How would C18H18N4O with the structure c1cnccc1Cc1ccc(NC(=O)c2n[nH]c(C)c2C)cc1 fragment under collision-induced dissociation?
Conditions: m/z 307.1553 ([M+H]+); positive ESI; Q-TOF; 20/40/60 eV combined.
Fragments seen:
(92.0495 2) C6H6N+
(93.0573 5) C6H7N+
(106.0654 3) C7H8N+
(123.0557 100) C6H7N2O+
(167.0734 5) C12H9N+
(168.0805 5) C12H10N+
(169.0888 12) C12H11N+
(183.0916 4) C12H11N2+
(184.1000 8) C12H12N2+
(185.1078 65) C12H13N2+
(211.0871 10) C13H11N2O+
(307.1563 46) C18H19N4O+
